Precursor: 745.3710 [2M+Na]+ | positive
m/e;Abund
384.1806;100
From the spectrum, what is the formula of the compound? C21H23N5O. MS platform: Bruker timsTOF Pro 2. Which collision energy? 20/40/60 eV combined. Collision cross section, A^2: 258.0.
